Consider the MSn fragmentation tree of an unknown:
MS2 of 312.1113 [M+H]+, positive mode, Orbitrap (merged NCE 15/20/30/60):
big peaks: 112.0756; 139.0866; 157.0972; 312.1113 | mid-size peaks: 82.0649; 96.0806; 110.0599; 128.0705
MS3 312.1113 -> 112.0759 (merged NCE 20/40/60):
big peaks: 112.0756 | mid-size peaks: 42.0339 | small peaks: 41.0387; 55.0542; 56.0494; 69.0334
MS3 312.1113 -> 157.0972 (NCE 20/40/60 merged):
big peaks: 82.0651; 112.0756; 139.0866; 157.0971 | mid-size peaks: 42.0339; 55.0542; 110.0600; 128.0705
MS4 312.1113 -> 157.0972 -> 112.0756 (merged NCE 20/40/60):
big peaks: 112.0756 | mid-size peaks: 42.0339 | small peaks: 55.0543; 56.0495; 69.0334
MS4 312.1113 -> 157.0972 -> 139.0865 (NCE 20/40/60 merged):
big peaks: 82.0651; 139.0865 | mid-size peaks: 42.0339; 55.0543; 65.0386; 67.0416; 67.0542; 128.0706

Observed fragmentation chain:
C14H19ClN3O3+ -(C8H9ClN2O2)-> C6H10NO+
C14H19ClN3O3+ -(C7H6ClNO)-> C7H13N2O2+ -(CH3NO)-> C6H10NO+
C14H19ClN3O3+ -(C7H6ClNO)-> C7H13N2O2+ -(H2O)-> C7H11N2O+
formula: C14H18ClN3O3
smiles: NC(=O)C1(O)CCCN(CC(=O)Nc2ccccc2Cl)C1
